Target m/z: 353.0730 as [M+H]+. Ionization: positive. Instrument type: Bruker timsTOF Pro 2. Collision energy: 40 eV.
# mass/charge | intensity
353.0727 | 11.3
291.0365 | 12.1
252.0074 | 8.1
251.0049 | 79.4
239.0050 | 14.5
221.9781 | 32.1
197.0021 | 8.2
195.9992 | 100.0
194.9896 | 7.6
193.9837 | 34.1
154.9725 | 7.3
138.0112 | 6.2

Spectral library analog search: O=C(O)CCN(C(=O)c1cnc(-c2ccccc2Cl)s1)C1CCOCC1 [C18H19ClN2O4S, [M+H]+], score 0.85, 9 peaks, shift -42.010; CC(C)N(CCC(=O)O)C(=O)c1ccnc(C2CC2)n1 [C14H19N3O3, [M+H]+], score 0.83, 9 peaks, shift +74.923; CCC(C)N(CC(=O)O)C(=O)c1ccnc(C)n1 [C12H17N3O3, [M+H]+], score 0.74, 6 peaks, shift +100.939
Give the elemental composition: C16H17ClN2O3S
Predicted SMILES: CC1OCCC1(O)CNC(=O)c1cnc(-c2ccccc2Cl)s1
What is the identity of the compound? 2-(2-chlorophenyl)-N-[(3-hydroxy-2-methyloxolan-3-yl)methyl]-1,3-thiazole-5-carboxamide
